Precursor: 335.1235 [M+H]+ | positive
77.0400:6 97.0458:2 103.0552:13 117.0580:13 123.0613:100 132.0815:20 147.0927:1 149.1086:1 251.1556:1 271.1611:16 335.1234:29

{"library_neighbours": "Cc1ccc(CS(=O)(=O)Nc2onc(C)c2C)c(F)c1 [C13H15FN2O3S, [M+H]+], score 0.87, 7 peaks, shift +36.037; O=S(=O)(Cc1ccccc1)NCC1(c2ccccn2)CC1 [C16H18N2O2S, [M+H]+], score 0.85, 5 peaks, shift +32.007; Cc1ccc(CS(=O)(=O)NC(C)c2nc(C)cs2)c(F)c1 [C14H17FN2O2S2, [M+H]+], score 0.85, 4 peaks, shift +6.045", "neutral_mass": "334.1151", "candidate_formulas": "C19H23ClOS (+1.2 ppm), C11H18F4N2O5 (+3.1 ppm), C17H19FN2O2S (+3.3 ppm), C9H23FN4O4S2 (+5.2 ppm), C14H17F3N2O4 (+6.5 ppm); 77 CHNOPSFCl formulas within 10 ppm", "formula": "C17H19FN2O2S", "smiles": "Cc1ccc(CS(=O)(=O)NCC2(c3ccccn3)CC2)c(F)c1", "instrument": "Bruker timsTOF Pro 2", "collision_energy": "20/40/60 eV combined", "ccs": "174.5"}
